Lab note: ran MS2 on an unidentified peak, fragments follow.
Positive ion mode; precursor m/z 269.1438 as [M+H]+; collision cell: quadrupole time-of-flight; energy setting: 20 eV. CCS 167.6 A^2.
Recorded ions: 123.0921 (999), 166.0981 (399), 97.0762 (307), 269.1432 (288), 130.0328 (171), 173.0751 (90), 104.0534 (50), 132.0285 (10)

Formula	C12H20N4OS
Smiles	S1CCN(C(=O)NC(C)c2cn(C)nc2C)CC1
